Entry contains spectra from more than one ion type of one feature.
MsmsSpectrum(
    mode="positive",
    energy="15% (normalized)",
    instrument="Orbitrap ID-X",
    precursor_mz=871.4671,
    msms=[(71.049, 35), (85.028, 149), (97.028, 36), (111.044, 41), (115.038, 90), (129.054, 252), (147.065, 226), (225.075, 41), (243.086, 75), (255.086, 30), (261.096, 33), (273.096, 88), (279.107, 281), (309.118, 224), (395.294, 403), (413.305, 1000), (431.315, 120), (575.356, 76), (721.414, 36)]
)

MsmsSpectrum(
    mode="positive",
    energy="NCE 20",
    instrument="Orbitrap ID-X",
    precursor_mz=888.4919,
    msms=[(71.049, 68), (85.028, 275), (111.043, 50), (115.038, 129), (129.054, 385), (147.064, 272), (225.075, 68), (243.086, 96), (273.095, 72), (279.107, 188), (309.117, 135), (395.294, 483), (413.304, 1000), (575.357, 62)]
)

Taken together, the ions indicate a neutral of 870.4598 from 871.4671 as [M+H]+; 870.4581 from 888.4919 as [M+NH4]+.
{"formula": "C44H70O17", "fragments": "from the [M+NH4]+ precursor, 413.304 C27H41O3+; 395.294 C27H39O2+; 147.064 C6H11O4+; 129.054 C6H9O3+; 85.028 C4H5O2+", "class": "Lipids and lipid-like molecules > Steroids and steroid derivatives", "name": "PolyphyllinH", "smiles": "OC1C(OC2OC(CO)C(O)C2O)C(CO)OC(OC2CCC3(C)C(=CCC4C3CCC3(C)C4CC4OC5(CCC(C)CO5)C(C)C43O)C2)C1OC1OC(C)C(O)C(O)C1O", "main_genus": "Paris"}
